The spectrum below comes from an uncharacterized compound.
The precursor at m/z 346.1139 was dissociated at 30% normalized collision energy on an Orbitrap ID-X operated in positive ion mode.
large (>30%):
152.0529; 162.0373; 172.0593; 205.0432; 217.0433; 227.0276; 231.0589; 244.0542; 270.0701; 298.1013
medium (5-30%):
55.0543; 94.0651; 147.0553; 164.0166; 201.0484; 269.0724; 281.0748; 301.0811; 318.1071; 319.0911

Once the [M+H]+ adduct is accounted for, M = 346.1139 - 1.0073 = 345.1066 Da.
Mass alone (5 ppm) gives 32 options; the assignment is C16H16FN5OS, error +1.9 ppm, RDBE 11.
Diagnostic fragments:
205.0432 C10H9N2OS+, loss of C6H8FN3
162.0373 C9H8NS+, loss of C7H9FN4O
94.0651 C6H8N+, loss of C10H9FN4OS
55.0543 C4H7+, loss of C12H10FN5OS
Interpreted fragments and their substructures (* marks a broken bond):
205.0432 *c1csc(-c2cccc(C(N)=O)c2)n1
162.0373 *c1cccc(-c2nc(*)cs2)c1
55.0543 *CCCC*
The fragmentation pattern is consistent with NC(=O)c1cccc(-c2nc(-c3cn(CCCCF)nn3)cs2)c1, formula C16H16FN5OS.
